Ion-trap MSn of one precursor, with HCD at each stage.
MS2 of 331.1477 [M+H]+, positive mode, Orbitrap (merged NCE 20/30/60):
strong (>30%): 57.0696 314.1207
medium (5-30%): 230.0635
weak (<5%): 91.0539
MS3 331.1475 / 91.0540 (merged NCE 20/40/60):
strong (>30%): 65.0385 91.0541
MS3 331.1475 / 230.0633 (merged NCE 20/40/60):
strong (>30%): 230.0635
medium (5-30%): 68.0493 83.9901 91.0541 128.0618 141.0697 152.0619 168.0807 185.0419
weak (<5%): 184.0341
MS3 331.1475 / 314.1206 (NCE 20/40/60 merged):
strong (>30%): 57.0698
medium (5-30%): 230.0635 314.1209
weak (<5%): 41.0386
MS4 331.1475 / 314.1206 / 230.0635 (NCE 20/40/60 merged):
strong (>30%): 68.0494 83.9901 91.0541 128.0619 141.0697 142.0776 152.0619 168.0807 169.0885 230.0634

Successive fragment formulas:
C18H23N2O2S+, minus C11H16N2O2S gives C7H7+
C18H23N2O2S+, minus C5H11NO gives C13H12NOS+
C18H23N2O2S+, minus H3N gives C18H20NO2S+, minus C5H8O gives C13H12NOS+
Best-fit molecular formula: C18H22N2O2S
Translate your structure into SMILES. C(c1ccccc1)c1sc(NC(=O)C(C)(C)C)c(C(N)=O)c1C
